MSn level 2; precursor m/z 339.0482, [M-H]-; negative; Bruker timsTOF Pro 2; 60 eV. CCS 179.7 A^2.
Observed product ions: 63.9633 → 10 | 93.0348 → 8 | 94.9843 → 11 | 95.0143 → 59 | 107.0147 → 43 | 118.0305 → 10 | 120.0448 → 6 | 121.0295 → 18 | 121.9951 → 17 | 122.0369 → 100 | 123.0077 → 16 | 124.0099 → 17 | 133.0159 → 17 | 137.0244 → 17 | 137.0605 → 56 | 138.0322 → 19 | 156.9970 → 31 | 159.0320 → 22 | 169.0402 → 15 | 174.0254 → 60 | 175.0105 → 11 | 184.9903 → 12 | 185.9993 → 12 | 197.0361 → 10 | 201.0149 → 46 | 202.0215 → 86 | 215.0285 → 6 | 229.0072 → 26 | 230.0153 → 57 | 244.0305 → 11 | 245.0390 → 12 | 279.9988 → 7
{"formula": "C14H16N2O4S2", "name": "3,4-dimethoxy-N-[6-(methylsulfanyl)pyridin-3-yl]benzene-1-sulfonamide", "smiles": "c1cc(NS(=O)(=O)c2ccc(OC)c(OC)c2)cnc1SC"}
